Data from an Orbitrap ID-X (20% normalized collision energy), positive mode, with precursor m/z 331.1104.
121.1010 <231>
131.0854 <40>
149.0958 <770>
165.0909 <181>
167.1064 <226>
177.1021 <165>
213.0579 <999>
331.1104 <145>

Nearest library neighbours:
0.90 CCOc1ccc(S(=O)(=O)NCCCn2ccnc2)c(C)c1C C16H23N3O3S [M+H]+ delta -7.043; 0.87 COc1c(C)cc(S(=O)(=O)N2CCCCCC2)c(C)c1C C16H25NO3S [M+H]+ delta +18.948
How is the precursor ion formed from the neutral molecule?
[M+H]+
What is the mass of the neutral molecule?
330.1038
Formula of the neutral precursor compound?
C17H18N2O3S
For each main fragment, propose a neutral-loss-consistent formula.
213.0579 C10H13O3S+, 149.0958 C10H13O+, 131.0854 C10H11+, 121.1010 C9H13+
Substructure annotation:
methoxy; benzene ring; imidazole
Compound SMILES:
COc1c(C)cc(S(=O)(=O)n2cnc3ccccc32)c(C)c1C
